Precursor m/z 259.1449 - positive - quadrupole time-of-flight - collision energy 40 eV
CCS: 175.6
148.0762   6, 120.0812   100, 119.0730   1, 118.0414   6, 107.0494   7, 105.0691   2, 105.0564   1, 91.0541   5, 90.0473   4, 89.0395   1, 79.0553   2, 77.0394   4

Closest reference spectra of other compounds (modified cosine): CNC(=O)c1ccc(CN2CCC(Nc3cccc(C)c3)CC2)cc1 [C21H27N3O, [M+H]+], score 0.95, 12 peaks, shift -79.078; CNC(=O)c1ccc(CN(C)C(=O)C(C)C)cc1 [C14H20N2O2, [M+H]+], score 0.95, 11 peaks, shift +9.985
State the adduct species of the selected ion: [M+H-H2O]+
Anyone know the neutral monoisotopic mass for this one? 276.1474
Which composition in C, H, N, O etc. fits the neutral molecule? C15H20N2O3
MS2 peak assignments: 148.0762 C9H10NO+; 120.0812 C8H10N+; 118.0414 C8H6O+; 107.0494 C7H7O+; 91.0541 C7H7+; 90.0473 C7H6+; 77.0394 C6H5+
Marker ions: 91.0541 = benzyl/tropylium, 77.0394 = phenyl
What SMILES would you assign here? CNC(=O)c1ccc(CNC(=O)C2CC(C)(O)C2)cc1
